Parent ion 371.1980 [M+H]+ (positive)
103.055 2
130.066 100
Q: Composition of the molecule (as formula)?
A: C21H26N2O4
Q: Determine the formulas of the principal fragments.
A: 130.066 C9H8N+
Q: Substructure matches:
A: carboxylic acid; amide; benzene ring; piperidine
Q: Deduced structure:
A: O=C(C)N1C=Cc2ccccc2C1CC(=O)N1CCCC(CCC(=O)O)C1
Q: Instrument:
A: Bruker timsTOF Pro 2
Q: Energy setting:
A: 60 eV
Q: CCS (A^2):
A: 185.5
